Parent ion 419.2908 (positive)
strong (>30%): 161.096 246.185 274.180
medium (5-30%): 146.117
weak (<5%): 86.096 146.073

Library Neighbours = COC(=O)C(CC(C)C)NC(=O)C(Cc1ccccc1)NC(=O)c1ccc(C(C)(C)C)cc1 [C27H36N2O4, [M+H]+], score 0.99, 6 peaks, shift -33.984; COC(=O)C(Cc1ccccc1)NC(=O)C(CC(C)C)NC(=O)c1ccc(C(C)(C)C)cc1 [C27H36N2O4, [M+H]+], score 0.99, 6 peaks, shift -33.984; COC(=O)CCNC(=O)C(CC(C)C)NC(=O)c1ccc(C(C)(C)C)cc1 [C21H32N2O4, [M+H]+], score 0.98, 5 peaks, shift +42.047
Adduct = [M+H]+
Formula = C24H38N2O4
Groups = ester, amide, methoxy, benzene ring
Smiles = COC(=O)C(CC(C)C)NC(=O)C(CC(C)C)NC(=O)c1ccc(C(C)(C)C)cc1
Instrument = Orbitrap ID-X
Collision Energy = merged NCE 15/20/60
